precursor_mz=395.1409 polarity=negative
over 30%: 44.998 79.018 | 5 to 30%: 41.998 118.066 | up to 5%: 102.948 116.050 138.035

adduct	[M+HCOO]-
candidate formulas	C21H19FN2O2 (-1.0 ppm), C13H21ClF2N6O (-1.8 ppm), C22H23O2P (-2.5 ppm); 34 CHNOPSFCl formulas within 5 ppm
formula	C21H19FN2O2
fragments	118.066 C8H8N-; 79.018 C5H3O-; 41.998 CNO-
smiles	O=C(NCC(c1ccco1)N1CCc2ccccc21)c1cccc(F)c1
instrument	Orbitrap ID-X
collision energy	NCE 60
